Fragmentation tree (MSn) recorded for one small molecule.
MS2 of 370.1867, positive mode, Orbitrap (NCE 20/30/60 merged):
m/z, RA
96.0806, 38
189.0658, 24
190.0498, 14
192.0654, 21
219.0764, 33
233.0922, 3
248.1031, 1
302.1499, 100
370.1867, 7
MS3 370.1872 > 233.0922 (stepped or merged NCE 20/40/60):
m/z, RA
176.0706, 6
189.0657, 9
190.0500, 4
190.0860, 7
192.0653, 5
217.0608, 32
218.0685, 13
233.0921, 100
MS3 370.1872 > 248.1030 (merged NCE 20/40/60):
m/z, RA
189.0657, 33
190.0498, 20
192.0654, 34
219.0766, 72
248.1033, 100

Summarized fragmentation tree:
C19H24N5O3+ -(C7H11N3)-> C12H13N2O3+
C19H24N5O3+ -(C7H10N2)-> C12H14N3O3+
Adduct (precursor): [M+H]+
What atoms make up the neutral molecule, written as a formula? C19H23N5O3
Suggested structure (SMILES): COc1cc2nc(CN3CCCC(n4ccnc4)C3)[nH]c(=O)c2cc1OC
